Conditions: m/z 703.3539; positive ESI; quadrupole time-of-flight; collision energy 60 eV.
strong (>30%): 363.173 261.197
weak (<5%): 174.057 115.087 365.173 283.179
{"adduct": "[2M+Na]+", "formula": "C17H28N2O3S", "fragments": "261.197 C16H25N2O+; 174.057 C5H13NNaO2S+", "rdbe": "5", "smiles": "CC(CS(C)(=O)=O)N(C)C(=O)NCC(C)(C)Cc1ccccc1"}
